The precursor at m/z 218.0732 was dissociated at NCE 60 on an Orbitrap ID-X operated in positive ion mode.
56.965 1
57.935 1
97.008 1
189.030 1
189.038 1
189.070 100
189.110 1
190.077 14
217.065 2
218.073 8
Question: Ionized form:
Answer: [M]+
Question: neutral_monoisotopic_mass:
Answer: 218.0732
Question: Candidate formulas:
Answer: C13H11FO2 (-2.6 ppm), C16H10O (+2.7 ppm), C5H13ClF2N4O (-3.9 ppm); 6 CHNOPSFCl formulas within 5 ppm
Question: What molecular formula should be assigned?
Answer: C16H10O
Question: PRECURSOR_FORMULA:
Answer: C16H10O+
Question: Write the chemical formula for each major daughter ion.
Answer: 189.070 C15H9+
Question: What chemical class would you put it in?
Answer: Benzenoids > Pyrenes
Question: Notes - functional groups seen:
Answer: phenol, benzene ring
Question: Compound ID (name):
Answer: 1-HYDROXYPYRENE
Question: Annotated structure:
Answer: Oc1ccc2ccc3cccc4ccc1c2c34
